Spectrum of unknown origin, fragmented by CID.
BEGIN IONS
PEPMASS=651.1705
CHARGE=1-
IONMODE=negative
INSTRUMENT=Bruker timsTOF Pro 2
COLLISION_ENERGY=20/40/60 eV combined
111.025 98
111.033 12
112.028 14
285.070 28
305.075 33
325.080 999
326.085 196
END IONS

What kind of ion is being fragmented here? [2M-H]-
Anyone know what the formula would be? C15H13F3N2O3
Elucidated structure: O=C(NCc1cccc(OCC(F)F)n1)c1ccc(O)cc1F
Record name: N-{[6-(2,2-difluoroethoxy)pyridin-2-yl]methyl}-2-fluoro-4-hydroxybenzamide
